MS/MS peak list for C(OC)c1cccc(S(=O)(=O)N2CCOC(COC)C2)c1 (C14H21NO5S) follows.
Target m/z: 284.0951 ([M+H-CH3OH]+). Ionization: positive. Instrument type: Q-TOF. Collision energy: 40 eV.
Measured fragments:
<5%:
215.0755
5-30%:
85.0114	98.0604	112.0754	125.0470
>30%:
91.0550	125.0435
